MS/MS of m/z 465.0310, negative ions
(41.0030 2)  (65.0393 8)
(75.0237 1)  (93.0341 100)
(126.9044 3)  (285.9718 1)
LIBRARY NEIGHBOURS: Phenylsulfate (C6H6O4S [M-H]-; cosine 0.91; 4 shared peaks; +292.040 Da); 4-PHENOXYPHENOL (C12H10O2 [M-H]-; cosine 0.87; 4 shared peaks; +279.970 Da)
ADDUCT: [M-H]-
FORMULA: C19H19IN2O4
FRAGMENTS: 126.9044 I-, 93.0341 C6H5O-, 65.0393 C5H5-
DIAGNOSTIC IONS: 126.9044 = iodide
RDBE: 11
SMILES: Cc1cc(I)ccc1NC(=O)C1CC(O)CN1C(=O)Oc1ccccc1
INSTRUMENT: Orbitrap ID-X, MSn scans merged into one pseudo-MS2
COLLISION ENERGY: stepped or merged NCE 15/20/40/60
